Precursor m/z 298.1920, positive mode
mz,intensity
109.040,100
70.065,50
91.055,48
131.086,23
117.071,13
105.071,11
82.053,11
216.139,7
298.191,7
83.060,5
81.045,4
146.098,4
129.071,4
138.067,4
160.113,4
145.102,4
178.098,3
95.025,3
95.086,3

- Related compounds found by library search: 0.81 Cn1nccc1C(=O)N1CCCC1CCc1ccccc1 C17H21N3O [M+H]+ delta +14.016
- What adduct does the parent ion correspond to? [M+H]+
- State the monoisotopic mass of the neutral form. 297.1841
- Elemental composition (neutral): C18H23N3O
- Formula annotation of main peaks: 131.086 C10H11+, 117.071 C9H9+, 109.040 C5H5N2O+, 91.055 C7H7+, 70.065 C4H8N+
- Are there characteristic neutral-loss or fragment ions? 91.055 = benzyl/tropylium, 70.065 = pyrrolinium (proline/pyrrolidine immonium)
- Molecule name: 1-methyl-5-[2-(1-phenylpropyl)pyrrolidine-1-carbonyl]-1H-pyrazole
- Can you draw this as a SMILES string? CCC(c1ccccc1)C1CCCN1C(=O)c1ccnn1C
- MS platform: Bruker timsTOF Pro 2
- Which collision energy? 40 eV
- CCS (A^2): 168.7
